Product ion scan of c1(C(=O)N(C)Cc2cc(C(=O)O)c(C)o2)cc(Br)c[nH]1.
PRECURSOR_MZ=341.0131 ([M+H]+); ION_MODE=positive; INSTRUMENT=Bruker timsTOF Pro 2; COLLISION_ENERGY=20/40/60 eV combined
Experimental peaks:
- 121.027,65
- 139.040,100
- 159.055,3
- 169.957,5
- 171.940,94
- 172.926,3
- 191.010,3
CCS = 232.6
